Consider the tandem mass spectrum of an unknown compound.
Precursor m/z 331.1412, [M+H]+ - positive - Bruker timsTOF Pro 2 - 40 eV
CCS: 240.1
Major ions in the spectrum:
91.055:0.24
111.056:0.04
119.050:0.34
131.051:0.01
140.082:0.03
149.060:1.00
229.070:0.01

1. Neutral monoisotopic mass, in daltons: 330.1328
2. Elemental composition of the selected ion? C16H19N4O4+
3. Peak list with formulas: 149.060 C9H9O2+, 119.050 C8H7O+, 91.055 C7H7+
4. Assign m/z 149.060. C9H9O2+
5. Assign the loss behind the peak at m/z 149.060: C7H10N4O2
6. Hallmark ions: 91.055 = benzyl/tropylium
7. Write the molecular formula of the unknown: C16H18N4O4
8. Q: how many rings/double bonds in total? 10
9. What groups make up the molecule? urea; benzene ring
10. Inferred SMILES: CC(NC(=O)NCc1nc(C2CC2)no1)c1ccc2c(c1)OCO2
